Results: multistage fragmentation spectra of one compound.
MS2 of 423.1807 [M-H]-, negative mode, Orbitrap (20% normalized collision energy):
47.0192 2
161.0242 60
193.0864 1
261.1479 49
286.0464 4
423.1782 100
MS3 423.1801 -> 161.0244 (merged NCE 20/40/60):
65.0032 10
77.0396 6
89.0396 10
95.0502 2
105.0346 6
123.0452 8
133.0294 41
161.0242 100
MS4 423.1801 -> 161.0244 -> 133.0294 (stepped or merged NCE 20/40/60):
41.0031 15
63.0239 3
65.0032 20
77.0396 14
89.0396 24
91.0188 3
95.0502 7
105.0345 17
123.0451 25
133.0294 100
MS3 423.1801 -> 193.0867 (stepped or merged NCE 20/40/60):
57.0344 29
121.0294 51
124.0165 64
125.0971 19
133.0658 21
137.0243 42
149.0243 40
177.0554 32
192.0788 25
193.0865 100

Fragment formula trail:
C25H27O6- -(C16H22O3)-> C9H5O3- -(CO)-> C8H5O2-
C25H27O6- -(C14H14O3)-> C11H13O3-
1. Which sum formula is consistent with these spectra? C25H28O6
2. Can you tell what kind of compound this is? Isoflavans
3. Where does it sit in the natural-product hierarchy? Shikimates and Phenylpropanoids; Isoflavonoids; Isoflavanones
4. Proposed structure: O=C1c2c(O)c(CC=C(C)C)c(O)c(CC=C(C)C)c2OCC1c1ccc(O)cc1O
5. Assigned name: Orientanol E
